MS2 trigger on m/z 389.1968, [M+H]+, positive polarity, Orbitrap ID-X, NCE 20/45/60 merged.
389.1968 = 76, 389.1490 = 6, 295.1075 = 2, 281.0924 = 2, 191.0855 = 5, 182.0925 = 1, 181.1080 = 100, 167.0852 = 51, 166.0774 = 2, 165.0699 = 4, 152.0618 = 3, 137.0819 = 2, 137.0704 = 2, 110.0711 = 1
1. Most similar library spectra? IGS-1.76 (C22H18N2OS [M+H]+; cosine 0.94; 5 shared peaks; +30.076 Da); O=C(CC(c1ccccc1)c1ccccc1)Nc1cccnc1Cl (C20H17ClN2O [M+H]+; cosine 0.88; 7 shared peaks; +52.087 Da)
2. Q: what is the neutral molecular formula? C23H24N4O2
3. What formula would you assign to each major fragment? 191.0855 C15H11+, 181.1080 C8H13N4O+, 167.0852 C13H11+
4. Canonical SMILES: O=C(CC(c1ccccc1)c1ccccc1)Nc1cc(N2CCOCC2)ncn1
